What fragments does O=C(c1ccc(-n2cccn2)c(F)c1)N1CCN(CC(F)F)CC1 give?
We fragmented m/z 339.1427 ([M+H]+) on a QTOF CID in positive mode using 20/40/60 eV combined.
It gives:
107.0297|3 (C7H4F+)
108.0256|2
133.0457|4
134.0409|15 (C5H6F2NO+)
135.0387|3
141.0454|4 (C6H6FN2O+)
161.0516|18 (C6H7F2N2O+)
189.0473|100 (C10H6FN2O+)
339.1439|8 (C16H18F3N4O+)
